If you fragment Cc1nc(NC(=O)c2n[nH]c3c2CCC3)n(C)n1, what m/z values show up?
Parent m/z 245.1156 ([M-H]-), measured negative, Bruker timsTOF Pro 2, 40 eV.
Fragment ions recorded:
• ion at 96.0445, 44
• ion at 105.0457, 24
• ion at 107.0622, 100
• ion at 111.0679, 65
• ion at 132.0567, 3
• ion at 175.0980, 3
